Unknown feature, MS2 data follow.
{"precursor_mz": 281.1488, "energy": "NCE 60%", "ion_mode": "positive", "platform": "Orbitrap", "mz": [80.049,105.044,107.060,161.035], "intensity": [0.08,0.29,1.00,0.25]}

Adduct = [M+H]+
Formula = C14H20N2O4
Smiles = CCOC(=O)C(NC(=O)OC(C)(C)C)c1ccncc1
